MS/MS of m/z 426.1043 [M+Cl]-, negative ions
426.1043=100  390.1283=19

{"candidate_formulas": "C22H21N3O2S (-1.4 ppm), C14H23ClFN7OS (-2.1 ppm), C16H23ClF5NO2 (+2.9 ppm), C11H23F2N5O6S (+3.0 ppm); 63 CHNOPSFCl formulas within 5 ppm", "formula": "C22H21N3O2S", "precursor_ion": "C22H21ClN3O2S-", "fragments": "390.1283 C22H20N3O2S-", "neutral_losses": "ClH (hydrogen chloride) to 390.1283", "groups": "amide; urea; benzene ring; thiophene", "smiles": "N(C(=O)NCc1cccs1)c1ccc2c(c1)N(C(=O)c1ccccc1)CCC2", "instrument": "Orbitrap ID-X", "collision_energy": "NCE 15"}
